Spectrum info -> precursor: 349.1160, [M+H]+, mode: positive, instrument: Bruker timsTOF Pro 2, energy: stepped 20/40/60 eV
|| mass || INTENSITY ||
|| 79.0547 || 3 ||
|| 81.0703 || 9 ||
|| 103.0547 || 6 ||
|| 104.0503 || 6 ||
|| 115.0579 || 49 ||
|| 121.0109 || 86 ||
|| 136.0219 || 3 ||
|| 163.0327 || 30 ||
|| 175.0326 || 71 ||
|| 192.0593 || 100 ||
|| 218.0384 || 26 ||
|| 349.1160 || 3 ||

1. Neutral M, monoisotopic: 348.1079
2. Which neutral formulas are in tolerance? C16H20N4OS2 (+2.5 ppm), C12H26ClO7P (-5.0 ppm), C16H17FN4O2S (+8.9 ppm); 98 CHNOPSFCl formulas within 10 ppm
3. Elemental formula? C16H20N4OS2
4. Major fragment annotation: 218.0384 C10H8N3OS+; 192.0593 C9H10N3S+; 175.0326 C9H7N2S+; 163.0327 C8H7N2S+; 115.0579 C6H11S+
5. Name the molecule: 3-[(2-methylthiolan-2-yl)methyl]-1-[(5-phenyl-1,3,4-thiadiazol-2-yl)methyl]urea
6. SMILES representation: c1cccc(-c2nnc(CNC(=O)NCC3(C)CCCS3)s2)c1
